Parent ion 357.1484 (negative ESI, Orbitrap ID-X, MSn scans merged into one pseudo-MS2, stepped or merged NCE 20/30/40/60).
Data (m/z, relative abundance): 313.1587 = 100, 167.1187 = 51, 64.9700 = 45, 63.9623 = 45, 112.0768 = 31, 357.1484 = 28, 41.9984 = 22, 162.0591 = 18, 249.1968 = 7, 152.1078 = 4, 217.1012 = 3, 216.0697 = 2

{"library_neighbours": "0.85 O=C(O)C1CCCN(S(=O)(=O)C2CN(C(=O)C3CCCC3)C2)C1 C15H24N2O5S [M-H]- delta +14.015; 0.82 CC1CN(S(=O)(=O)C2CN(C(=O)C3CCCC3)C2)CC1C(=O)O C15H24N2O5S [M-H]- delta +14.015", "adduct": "[M-H]-", "formula": "C16H26N2O5S", "fragments": "313.1587 C15H25N2O3S-; 217.1012 C9H17N2O2S-; 162.0591 C6H12NO2S-; 152.1078 C9H14NO-; 112.0768 C6H10NO-; 64.9700 HO2S-; 63.9623 O2S-; 41.9984 CNO-", "diagnostic_ions": "41.9984 = cyanate", "rdbe": "5", "smiles": "CCC1C(C(=O)O)CCN1S(=O)(=O)C1CN(C(=O)C2CCCC2)C1"}
